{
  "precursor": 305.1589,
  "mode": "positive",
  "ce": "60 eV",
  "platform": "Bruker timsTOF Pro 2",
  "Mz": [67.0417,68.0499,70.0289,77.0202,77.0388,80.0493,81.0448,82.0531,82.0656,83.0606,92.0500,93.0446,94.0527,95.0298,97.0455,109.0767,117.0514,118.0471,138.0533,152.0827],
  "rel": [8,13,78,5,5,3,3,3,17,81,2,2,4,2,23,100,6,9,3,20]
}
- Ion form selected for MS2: [M+H]+
- Identify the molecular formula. C13H19F3N4O
- What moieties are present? urea, piperidine, pyrazole, trifluoromethyl
- Elucidated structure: FC(F)(F)C1CCN(C(=O)NC(C)c2cnn(C)c2)CC1
- Which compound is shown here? N-[1-(1-methyl-1H-pyrazol-4-yl)ethyl]-4-(trifluoromethyl)piperidine-1-carboxamide
